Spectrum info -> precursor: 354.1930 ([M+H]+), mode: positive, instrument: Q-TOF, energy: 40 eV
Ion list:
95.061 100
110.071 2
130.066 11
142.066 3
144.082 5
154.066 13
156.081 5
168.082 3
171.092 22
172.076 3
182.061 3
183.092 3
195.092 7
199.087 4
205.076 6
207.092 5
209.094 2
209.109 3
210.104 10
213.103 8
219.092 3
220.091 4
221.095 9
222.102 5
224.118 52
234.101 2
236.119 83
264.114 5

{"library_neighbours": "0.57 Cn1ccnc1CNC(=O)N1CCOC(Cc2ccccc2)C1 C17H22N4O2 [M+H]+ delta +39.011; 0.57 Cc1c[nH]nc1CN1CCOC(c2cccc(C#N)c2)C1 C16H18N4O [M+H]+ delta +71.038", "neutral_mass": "353.1852", "candidate_formulas": "C19H23N5O2 (+1.6 ppm), C11H24F5N5O2 (+2.0 ppm), C16H27N5O2S (-8.0 ppm); 35 CHNOPSFCl formulas within 10 ppm", "formula": "C19H23N5O2", "fragments": "224.118 C14H14N3+; 213.103 C13H13N2O+; 210.104 C13H12N3+; 195.092 C13H11N2+; 171.092 C11H11N2+; 154.066 C11H8N+; 130.066 C9H8N+; 95.061 C5H7N2+", "diagnostic_ions": "130.066 = indolylmethyl (quinolinium)", "groups": "amide, benzene ring, indole, pyrazole", "smiles": "CC(=O)NC(Cc1c[nH]c2ccccc12)C(=O)N(C)Cc1cnn(C)c1"}
